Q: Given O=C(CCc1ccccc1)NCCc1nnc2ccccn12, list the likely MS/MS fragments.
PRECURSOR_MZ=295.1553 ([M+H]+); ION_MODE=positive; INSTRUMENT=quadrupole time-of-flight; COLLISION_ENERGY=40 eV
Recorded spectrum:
85.076 (5.0) 91.055 (2.5)(C7H7+) 93.045 (16.5) 94.053 (10.0) 105.070 (6.7)(C8H9+) 107.061 (3.3) 134.072 (33.3)(C7H8N3+) 146.072 (100.0)(C8H8N3+) 163.098 (36.6)(C8H11N4+)
